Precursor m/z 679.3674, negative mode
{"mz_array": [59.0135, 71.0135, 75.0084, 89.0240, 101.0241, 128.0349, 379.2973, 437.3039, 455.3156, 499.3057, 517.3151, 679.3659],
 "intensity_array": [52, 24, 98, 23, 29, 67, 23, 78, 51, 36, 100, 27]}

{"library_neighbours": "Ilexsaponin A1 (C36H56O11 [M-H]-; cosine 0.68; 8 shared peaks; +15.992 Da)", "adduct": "[M-H]-", "formula": "C36H56O12", "class": "Prenol lipids / Terpene glycosides", "np_class": "Terpenoids / Triterpenoids / Ursane and Taraxastane triterpenoids", "name": "Suavissimoside R1", "smiles": "CC1CCC2(C(=O)OC3OC(CO)C(O)C(O)C3O)CCC3(C)C(=CCC4C5(C)CC(O)C(O)C(C)(C(=O)O)C5CCC43C)C2C1(C)O", "instrument": "Orbitrap ID-X", "collision_energy": "NCE 45%"}
